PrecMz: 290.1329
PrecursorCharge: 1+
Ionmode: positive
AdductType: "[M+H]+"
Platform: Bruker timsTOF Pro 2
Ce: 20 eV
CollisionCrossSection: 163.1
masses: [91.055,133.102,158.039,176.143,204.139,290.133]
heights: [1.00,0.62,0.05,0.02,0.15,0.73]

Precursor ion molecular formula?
C15H20N3OS+
Main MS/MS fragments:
204.139 C13H18NO+; 133.102 C10H13+; 91.055 C7H7+
Give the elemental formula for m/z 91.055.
C7H7+
Fragment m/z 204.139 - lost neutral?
C2H2N2S
Identify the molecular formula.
C15H19N3OS
Substructure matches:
amide; benzene ring
Structure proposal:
CCC(Cc1ccccc1)N(CC)C(=O)c1cnns1
